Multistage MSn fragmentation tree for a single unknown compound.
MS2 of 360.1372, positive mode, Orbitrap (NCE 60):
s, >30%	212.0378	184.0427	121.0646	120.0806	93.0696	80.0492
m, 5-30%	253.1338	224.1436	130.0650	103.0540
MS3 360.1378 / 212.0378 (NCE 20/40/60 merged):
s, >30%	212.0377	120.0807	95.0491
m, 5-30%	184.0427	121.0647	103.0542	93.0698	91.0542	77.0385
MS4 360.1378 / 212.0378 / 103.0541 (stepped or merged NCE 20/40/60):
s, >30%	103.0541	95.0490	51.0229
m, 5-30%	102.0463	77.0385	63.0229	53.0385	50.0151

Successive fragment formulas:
C18H22N3O3S+, minus C9H12N2 gives C9H10NO3S+, minus CH3NO3S gives C8H7+
{"adduct": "[M+H]+", "formula": "C18H21N3O3S", "smiles": "Cc1cc(S(N)(=O)=O)cc(C(=O)N2CCCC2c2ccncc2)c1C"}
